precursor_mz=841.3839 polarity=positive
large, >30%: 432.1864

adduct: [2M+Na]+
formula: C21H26F3N3O2
rdbe: 9
instrument: Bruker timsTOF Pro 2
collision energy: 60 eV
ccs: 283.6
